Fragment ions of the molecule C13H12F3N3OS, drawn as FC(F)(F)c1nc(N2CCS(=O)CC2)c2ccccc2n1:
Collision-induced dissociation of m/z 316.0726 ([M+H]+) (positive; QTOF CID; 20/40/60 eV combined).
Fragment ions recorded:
77.006 | 8.8; 92.031 | 5.6; 102.037 | 31.0
128.050 | 8.2; 129.045 | 13.2; 143.061 | 6.1
155.061 | 21.5; 170.072 | 4.1; 193.058 | 18.5
200.062 | 6.0; 213.064 | 34.0; 220.069 | 13.3
226.060 | 5.9; 240.075 | 100.0; 272.047 | 13.4
316.073 | 83.0
CCS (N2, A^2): 162.4
